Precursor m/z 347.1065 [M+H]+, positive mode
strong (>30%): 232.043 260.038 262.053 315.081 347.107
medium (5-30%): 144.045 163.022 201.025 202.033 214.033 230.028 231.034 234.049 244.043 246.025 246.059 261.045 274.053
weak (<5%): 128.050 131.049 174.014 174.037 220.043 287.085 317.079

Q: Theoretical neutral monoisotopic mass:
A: 346.0987
Q: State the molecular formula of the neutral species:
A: C17H18N2O4S
Q: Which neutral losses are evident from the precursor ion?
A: CH4O (methanol) to 315.081
Q: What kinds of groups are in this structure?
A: ester; amide; methoxy; benzene ring; thiazole
Q: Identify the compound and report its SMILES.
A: CCNC(=O)COc1ccc(C=Cc2ncc(C(=O)OC)s2)cc1
Q: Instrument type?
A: Bruker timsTOF Pro 2
Q: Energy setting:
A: stepped 20/40/60 eV
Q: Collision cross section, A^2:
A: 193.9
